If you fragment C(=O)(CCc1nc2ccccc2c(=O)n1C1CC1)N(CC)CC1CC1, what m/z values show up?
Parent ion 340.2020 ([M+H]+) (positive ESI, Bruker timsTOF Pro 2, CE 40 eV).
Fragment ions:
170.098 29
173.072 168 C10H9N2O+
198.090 26
201.067 626 C11H9N2O2+
213.103 190 C13H13N2O+
241.098 999 C14H13N2O2+
